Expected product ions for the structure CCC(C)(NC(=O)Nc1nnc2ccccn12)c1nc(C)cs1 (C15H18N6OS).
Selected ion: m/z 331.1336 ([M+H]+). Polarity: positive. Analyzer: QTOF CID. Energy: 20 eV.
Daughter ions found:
154.069 (100), 161.046 (81), 171.096 (17), 178.073 (13)
CCS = 179.6
